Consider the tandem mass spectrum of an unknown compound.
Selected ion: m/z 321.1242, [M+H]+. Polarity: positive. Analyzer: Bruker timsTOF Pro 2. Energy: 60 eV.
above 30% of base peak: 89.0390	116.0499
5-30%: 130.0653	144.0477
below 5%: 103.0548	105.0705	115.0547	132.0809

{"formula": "C19H16N2O3", "smiles": "N#CCc1cccc(C(=O)N2Cc3ccccc3CC2C(=O)O)c1"}
